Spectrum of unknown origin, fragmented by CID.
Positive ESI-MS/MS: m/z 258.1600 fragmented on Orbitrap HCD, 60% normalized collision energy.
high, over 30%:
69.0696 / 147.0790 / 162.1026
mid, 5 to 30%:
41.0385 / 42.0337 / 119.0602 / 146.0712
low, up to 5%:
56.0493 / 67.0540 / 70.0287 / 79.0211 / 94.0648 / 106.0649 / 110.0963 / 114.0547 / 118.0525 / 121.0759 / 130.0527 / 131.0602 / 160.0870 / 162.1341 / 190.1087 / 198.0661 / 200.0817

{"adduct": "[M+H]+", "formula": "C15H19N3O", "smiles": "CN(C(=O)C1CCCC1)c1nc2ccccc2n1C"}
